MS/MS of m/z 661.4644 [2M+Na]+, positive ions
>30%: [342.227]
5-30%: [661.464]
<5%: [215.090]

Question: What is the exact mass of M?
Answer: 319.2372
Question: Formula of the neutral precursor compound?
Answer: C17H29N5O
Question: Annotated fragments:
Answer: 342.227 C17H29N5NaO+; 215.090 C9H12N4NaO+
Question: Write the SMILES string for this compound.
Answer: CCC1CCCN(C(=O)Nc2ncn(C3CCCCC3)n2)CC1
Question: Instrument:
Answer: Bruker timsTOF Pro 2
Question: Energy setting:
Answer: 20/40/60 eV combined
Question: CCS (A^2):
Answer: 274.1
